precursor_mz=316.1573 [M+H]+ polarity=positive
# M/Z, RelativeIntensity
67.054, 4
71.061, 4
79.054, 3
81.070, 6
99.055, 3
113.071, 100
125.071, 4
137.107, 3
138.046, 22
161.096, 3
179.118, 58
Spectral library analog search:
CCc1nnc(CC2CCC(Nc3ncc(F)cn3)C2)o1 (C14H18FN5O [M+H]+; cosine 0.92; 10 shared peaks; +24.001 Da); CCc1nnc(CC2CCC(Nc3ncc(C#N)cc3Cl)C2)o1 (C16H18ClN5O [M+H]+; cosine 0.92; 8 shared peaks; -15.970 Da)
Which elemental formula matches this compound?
C16H18FN5O
What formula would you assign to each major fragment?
179.118 C10H15N2O+, 138.046 C6H5FN3+, 113.071 C5H9N2O+, 81.070 C6H9+, 67.054 C5H7+
Which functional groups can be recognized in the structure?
nitrile, pyridine, aryl fluoride
Enter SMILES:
CCc1nnc(CC2CCC(Nc3ncc(C#N)cc3F)C2)o1
Name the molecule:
6-{[(1S,3R)-3-[(5-ethyl-1,3,4-oxadiazol-2-yl)methyl]cyclopentyl]amino}-5-fluoropyridine-3-carbonitrile
MS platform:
Bruker timsTOF Pro 2
Which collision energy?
40 eV
Collision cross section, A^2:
174.7
